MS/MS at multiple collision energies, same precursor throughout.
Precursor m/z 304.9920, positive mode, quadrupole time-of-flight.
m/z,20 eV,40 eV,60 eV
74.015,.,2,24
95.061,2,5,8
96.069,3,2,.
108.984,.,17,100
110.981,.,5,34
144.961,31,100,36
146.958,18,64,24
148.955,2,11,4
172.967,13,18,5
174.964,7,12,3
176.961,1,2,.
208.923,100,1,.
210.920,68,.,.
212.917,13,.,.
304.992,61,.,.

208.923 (C6H3Cl2O2S+) dominates at low energy and 108.984 (C6H2Cl+) at high energy.
Which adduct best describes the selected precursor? [M+H]+
Which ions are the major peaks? 208.923 C6H3Cl2O2S+; 144.961 C6H3Cl2+; 108.984 C6H2Cl+; 74.015 C6H2+
Formula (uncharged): C11H10Cl2N2O2S
Canonical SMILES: Cc1cc(C)n(S(=O)(=O)c2ccc(Cl)c(Cl)c2)n1
